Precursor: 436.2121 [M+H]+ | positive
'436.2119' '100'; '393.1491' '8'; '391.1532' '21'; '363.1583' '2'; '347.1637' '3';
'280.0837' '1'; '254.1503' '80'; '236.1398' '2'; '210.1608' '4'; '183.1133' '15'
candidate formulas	C14H36Cl2N7O2P (+0.7 ppm), C21H30ClN5O3 (+2.5 ppm), C15H31ClN9O2P (+4.9 ppm), C25H30N3O2P (-6.3 ppm); 128 CHNOPSFCl formulas within 10 ppm
formula	C21H30ClN5O3
precursor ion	C21H31ClN5O3+
fragments	391.1532 C19H24ClN4O3+; 210.1608 C11H20N3O+; 183.1133 C9H15N2O2+
smiles	CN(C)C(=O)N1CCC(C(=O)N2CCN(CC(=O)Nc3ccc(Cl)cc3)CC2)CC1
instrument	Bruker timsTOF Pro 2
collision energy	20 eV
ccs	201.3
